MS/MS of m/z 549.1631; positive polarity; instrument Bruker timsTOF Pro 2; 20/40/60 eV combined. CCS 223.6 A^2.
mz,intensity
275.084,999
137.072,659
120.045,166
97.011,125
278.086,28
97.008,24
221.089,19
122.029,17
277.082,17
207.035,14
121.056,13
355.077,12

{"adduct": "[2M+H]+", "neutral_mass": "274.0776", "formula": "C14H14N2O2S", "fragments": "137.072 C7H9N2O+, 120.045 C7H6NO+, 97.011 C5H5S+", "smiles": "NC(=O)c1ccc(NC(=O)CCc2ccsc2)cc1"}
